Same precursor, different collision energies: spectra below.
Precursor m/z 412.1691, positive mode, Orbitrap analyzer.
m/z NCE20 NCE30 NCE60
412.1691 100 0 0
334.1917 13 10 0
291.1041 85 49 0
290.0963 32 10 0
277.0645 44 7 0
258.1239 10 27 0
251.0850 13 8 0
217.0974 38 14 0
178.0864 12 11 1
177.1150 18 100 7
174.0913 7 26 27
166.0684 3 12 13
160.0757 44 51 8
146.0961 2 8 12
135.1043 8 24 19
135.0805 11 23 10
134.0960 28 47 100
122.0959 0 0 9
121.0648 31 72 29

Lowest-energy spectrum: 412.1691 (C22H26N3O3S+) on top. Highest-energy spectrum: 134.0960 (C9H12N+) on top.
adduct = [M+H]+
fragments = 251.0850 C12H15N2O2S+, 177.1150 C11H15NO+, 174.0913 C11H12NO+, 166.0684 C9H12NS+, 160.0757 C10H10NO+, 146.0961 C10H12N+, 135.1043 C9H13N+, 135.0805 C9H11O+
formula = C22H25N3O3S
smiles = Cc1cc(C)c(NC(=O)CSc2nnc(COc3c(C)cccc3C)o2)c(C)c1
